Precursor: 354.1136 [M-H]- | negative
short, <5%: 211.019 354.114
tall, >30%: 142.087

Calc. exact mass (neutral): 355.1202
Candidate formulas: C15H21N3O5S (+1.9 ppm), C18H23F2NS2 (-8.8 ppm), C20H21NO3S (-9.4 ppm); 80 CHNOPSFCl formulas within 10 ppm
MolecularFormula: C15H21N3O5S
Any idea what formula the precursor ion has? C15H20N3O5S-
Which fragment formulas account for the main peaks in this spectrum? 211.019 C8H7N2O3S-, 142.087 C7H12NO2-
Please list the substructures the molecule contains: carboxylic acid, sulfone, urea, pyridine, piperidine
Q: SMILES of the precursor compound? CC1CCN(C(=O)NCc2ncccc2S(C)(=O)=O)CC1C(=O)O
Instrument: Bruker timsTOF Pro 2
Collision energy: 20/40/60 eV combined
Collision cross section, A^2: 175.4
